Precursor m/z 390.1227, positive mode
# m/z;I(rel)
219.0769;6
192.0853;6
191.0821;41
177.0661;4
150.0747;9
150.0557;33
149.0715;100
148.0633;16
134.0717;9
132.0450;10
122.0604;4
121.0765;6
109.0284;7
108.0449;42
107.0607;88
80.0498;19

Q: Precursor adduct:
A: [M+H]+
Q: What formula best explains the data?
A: C19H20ClN3O4
Q: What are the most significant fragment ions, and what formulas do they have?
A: 219.0769 C11H11N2O3+; 191.0821 C10H11N2O2+; 177.0661 C9H9N2O2+; 149.0715 C8H9N2O+; 132.0450 C8H6NO+; 121.0765 C7H9N2+
Q: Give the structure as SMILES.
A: CC(=O)Nc1cc(NC(C)=O)cc(C(=O)NCCOc2ccc(Cl)cc2)c1
Q: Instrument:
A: Bruker timsTOF Pro 2
Q: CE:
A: 60 eV
Q: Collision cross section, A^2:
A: 203.1
